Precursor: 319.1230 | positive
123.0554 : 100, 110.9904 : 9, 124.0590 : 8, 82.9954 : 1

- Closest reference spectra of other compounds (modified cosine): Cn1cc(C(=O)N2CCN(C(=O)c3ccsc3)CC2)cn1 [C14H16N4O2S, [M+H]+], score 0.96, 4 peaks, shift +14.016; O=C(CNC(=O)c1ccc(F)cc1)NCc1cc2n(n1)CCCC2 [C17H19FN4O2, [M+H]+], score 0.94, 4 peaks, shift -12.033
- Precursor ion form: [M+H]+
- If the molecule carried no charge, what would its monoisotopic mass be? 318.1150
- Formula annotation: C15H18N4O2S
- What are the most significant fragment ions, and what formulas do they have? 123.0554 C6H7N2O+; 110.9904 C5H3OS+
- Structure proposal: Cc1c(C(=O)N2CCN(C(=O)c3ccsc3)CC2)cnn1C
- Compound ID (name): 1-(1,5-dimethyl-1H-pyrazole-4-carbonyl)-4-(thiophene-3-carbonyl)piperazine
- Instrument: Bruker timsTOF Pro 2
- Energy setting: 20/40/60 eV combined
- CCS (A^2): 176.2
